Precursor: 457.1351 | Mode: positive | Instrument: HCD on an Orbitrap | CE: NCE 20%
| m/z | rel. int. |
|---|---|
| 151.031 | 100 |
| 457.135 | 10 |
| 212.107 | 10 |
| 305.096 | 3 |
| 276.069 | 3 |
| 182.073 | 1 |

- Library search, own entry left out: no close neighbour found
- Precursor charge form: [M+H]+
- Which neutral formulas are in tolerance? C15H27F3O10S (+0.3 ppm), C24H25ClN2O3S (+0.8 ppm), C16H29ClN4O5S2 (+2.3 ppm), C14H17F5N8O4 (-3.2 ppm); 163 CHNOPSFCl formulas within 5 ppm
- What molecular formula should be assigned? C24H25ClN2O3S
- Main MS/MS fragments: 151.031 C9H8Cl+
- Which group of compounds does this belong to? Sulfanilides
- Identify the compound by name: kn-92
- What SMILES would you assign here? c1cc(Cl)ccc1C=CCN(C)Cc1ccccc1NS(=O)(=O)c1ccc(OC)cc1
